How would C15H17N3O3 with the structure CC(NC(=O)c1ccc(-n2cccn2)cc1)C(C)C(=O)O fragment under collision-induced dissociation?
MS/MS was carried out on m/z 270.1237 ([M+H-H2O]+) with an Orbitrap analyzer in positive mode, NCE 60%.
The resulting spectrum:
<mz_array>55.0540 116.0491 134.0597 142.0530 143.0601 171.0551</mz_array>
<intensity_array>84 38 22 12 77 100</intensity_array>
<assignment>"C4H7+" "C8H6N+" "" "" "C9H7N2+" "C10H7N2O+"</assignment>
